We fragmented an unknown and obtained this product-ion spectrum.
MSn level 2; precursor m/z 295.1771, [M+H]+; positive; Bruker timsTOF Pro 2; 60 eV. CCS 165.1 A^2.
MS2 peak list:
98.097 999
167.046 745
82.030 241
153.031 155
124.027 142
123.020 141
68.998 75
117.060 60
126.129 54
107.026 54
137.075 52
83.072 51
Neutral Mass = 294.1692
Precursor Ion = C14H23N4O3+
Fragments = 167.046 C7H7N2O3+, 153.031 C6H5N2O3+, 124.027 C5H4N2O2+, 123.020 C5H3N2O2+, 107.026 C5H3N2O+, 98.097 C6H12N+, 83.072 C5H9N+, 82.030 C4H4NO+
Formula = C14H22N4O3
Rdbe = 6
Groups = amide; methoxy; secondary amine; piperidine; pyrimidine
Smiles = CNCC1CCN(C(=O)c2c(OC)ncnc2OC)CC1
Name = {[1-(4,6-dimethoxypyrimidine-5-carbonyl)piperidin-4-yl]methyl}(methyl)amine
